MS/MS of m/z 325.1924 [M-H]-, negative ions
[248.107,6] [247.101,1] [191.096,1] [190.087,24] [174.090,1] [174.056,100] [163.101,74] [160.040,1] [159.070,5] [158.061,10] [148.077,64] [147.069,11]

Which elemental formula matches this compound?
C20H26N2O2
Degree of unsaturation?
9
Predicted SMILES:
CN(C)Cc1ccc(C(=O)Nc2cc(C(C)(C)C)ccc2O)cc1
Compound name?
N-(5-tert-butyl-2-hydroxyphenyl)-4-[(dimethylamino)methyl]benzamide
Instrument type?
Bruker timsTOF Pro 2
Which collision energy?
60 eV
Collision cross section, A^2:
195.8
